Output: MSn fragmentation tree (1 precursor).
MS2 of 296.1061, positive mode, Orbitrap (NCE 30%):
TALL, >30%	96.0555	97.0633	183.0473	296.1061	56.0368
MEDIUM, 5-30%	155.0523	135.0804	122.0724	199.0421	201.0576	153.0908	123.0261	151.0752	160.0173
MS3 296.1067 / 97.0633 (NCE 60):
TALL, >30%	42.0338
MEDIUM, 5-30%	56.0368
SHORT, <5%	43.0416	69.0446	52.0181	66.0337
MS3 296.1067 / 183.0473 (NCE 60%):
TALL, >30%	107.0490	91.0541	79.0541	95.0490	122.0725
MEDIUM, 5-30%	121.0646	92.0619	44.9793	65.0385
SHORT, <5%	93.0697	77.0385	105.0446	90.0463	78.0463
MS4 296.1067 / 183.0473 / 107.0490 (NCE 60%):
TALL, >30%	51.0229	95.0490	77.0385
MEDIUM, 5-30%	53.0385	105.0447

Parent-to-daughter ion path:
C13H18N3O3S+, minus C9H11O3S gives C4H7N3+
C13H18N3O3S+, minus C4H7N3O gives C9H11O2S+
Adduct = [M+H]+
Formula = C13H17N3O3S
Smiles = COc1cc(C)c(S(=O)(=O)Nc2cn[nH]c2C)cc1C
